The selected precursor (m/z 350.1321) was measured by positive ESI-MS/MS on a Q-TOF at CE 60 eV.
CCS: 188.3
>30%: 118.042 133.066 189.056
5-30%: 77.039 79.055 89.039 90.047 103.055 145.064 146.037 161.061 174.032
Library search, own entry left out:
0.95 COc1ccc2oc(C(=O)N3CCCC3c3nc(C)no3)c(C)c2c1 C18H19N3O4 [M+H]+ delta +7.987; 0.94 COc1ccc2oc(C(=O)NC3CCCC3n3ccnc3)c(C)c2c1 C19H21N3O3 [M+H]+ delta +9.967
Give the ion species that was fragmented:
[M+H]+
Monoisotopic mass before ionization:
349.1238
Top-ranked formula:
C17H17F2N3O3
Anyone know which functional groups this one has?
amide, methoxy, benzene ring, furan, pyrazole
What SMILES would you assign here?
c1cc(OC)cc2c(C)c(C(=O)Nc3c(C)nn(C(F)F)c3C)oc12
Compound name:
N-[1-(difluoromethyl)-3,5-dimethyl-1H-pyrazol-4-yl]-5-methoxy-3-methyl-1-benzofuran-2-carboxamide
